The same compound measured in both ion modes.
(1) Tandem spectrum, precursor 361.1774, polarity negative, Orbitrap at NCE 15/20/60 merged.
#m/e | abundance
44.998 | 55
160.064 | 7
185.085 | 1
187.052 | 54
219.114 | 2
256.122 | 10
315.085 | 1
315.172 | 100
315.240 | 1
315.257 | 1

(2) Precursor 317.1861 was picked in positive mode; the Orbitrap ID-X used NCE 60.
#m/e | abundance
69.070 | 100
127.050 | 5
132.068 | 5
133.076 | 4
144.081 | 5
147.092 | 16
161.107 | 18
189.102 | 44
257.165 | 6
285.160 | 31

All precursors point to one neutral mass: 316.1792 from 361.1774 as [M+HCOO]-, 316.1788 from 317.1861 as [M+H]+.
State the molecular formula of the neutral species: C18H24N2O3. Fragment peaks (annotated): from the [M+HCOO]- precursor, 315.172 C18H23N2O3-, 256.122 C15H16N2O2-, 187.052 C10H7N2O2-, 160.064 C9H8N2O-. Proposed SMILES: COCCN1C(=O)CCc2cc(NC(=O)C3CCCC3)ccc21. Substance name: N-[1-(2-METHOXYETHYL)-2-OXO-1,2,3,4-TETRAHYDROQUINOLIN-6-YL]CYCLOPENTANECARBOXAMIDE.
